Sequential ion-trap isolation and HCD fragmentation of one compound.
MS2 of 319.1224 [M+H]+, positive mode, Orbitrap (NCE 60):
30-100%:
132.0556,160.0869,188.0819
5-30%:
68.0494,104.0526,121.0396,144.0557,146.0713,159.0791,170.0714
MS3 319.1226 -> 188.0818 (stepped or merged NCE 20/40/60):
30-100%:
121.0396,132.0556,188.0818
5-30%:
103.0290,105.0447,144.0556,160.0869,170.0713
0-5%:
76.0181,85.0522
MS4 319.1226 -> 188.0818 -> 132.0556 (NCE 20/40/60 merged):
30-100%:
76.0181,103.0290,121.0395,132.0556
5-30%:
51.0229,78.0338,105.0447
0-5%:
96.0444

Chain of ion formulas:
C15H19N4O2S+ -(C5H9NOS)-> C10H10N3O+ -(C3H4O)-> C7H6N3+
Deduce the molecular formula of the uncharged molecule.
C15H18N4O2S
Structure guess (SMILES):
N#Cc1cccc(N2CCOC(C(=O)N3CCSCC3)C2)n1
Substance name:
6-[2-(Thiomorpholine-4-carbonyl)morpholin-4-yl]pyridine-2-carbonitrile
